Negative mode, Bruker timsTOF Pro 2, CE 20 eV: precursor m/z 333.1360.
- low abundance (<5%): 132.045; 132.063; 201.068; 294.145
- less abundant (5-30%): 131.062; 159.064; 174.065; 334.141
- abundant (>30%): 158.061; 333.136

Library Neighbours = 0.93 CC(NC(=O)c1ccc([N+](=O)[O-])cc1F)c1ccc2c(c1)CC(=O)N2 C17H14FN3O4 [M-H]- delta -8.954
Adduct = [M-H]-
Formula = C19H18N4O2
Smiles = Cc1ccc2ncc(C(=O)NC(C)c3ccc4c(c3)CC(=O)N4)n2c1
Name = 6-methyl-N-[1-(2-oxo-2,3-dihydro-1H-indol-5-yl)ethyl]imidazo[1,2-a]pyridine-3-carboxamide
